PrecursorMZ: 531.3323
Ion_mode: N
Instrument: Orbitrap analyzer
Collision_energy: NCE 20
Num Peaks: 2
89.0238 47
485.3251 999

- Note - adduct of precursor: [M+HCOO]-
- How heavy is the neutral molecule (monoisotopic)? 486.3345
- Possible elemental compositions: C30H46O5 (-0.9 ppm), C21H48F2N6S2 (-1.8 ppm), C20H48Cl2N8O (+2.6 ppm), C26H42N6O3 (+4.6 ppm); 36 CHNOPSFCl formulas within 5 ppm
- Which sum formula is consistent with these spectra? C30H46O5
- Chemical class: Lipids and lipid-like molecules > Prenol lipids
- Identify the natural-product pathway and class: Terpenoids; Triterpenoids
- Translate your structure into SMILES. C=C(C)C1CCC2(C(=O)O)CCC3(C(=O)O)C(CCC4C5(C)CCC(O)C(C)(C)C5CCC43C)C12
- Reported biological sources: Heteropanax fragrans
